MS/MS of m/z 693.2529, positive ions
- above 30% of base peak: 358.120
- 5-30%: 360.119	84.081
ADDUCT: [2M+Na]+
FORMULA: C16H21N3O3S
SMILES: C(C)(C)c1nnc(C2COCCN2C(=O)C(C)c2cccs2)o1
INSTRUMENT: Bruker timsTOF Pro 2
COLLISION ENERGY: 60 eV
CCS: 257.8
